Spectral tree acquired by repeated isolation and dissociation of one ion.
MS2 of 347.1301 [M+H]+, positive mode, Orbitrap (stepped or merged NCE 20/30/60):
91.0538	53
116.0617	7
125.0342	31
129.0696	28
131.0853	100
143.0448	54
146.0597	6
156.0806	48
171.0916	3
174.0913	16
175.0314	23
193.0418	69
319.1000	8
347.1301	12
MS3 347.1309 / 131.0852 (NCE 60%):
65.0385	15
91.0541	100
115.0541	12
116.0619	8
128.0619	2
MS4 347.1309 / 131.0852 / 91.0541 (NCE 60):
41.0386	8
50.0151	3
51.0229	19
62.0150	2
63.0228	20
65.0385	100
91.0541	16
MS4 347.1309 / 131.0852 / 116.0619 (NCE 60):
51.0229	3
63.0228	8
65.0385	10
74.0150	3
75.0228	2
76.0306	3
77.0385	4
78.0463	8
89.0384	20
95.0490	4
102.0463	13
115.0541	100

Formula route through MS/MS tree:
C17H17F2N4O2+, minus C7H6F2N4O2 gives C10H11+, minus C3H4 gives C7H7+
C17H17F2N4O2+, minus C7H6F2N4O2 gives C10H11+, minus CH3 gives C9H8+
Formula	C17H16F2N4O2
Smiles	Cn1nc(-c2nc(C3CCCc4ccccc43)no2)cc1OC(F)F
